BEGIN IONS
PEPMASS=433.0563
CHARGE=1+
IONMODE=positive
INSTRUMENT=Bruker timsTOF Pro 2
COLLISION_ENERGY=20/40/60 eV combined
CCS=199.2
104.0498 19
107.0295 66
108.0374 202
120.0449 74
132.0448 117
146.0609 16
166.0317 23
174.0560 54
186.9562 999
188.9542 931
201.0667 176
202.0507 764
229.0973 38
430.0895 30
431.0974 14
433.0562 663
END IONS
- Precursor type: [M+H]+
- Neutral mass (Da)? 432.0485
- Precursor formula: C20H19BrFN2O3+
- For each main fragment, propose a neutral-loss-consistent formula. 202.0507 C11H8NO3+, 186.9562 C7H5BrF+, 108.0374 C7H5F+
- Any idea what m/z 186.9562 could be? C7H5BrF+
- Precursor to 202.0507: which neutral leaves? C9H11BrFN
- Which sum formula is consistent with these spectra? C20H18BrFN2O3
- Double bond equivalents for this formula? 12
- Detected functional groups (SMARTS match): amide; imide; benzene ring; aryl fluoride; aryl bromide
- SMILES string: CCN(Cc1cc(Br)ccc1F)C(=O)c1ccc(N2C(=O)CCC2=O)cc1
- Molecule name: N-[(5-bromo-2-fluorophenyl)methyl]-4-(2,5-dioxopyrrolidin-1-yl)-N-ethylbenzamide
